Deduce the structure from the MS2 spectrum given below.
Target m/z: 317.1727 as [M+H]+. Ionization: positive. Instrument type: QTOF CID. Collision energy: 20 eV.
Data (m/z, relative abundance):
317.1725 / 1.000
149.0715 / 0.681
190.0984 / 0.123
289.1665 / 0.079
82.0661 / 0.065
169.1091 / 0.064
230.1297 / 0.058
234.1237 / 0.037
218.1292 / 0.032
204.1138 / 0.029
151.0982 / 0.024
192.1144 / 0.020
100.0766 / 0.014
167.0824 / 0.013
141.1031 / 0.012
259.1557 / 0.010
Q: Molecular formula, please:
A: C15H20N6O2
Q: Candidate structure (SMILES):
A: C1CCc2c(n[nH]c2C(=O)N2CCC(O)(Cn3ccnn3)C2)C1
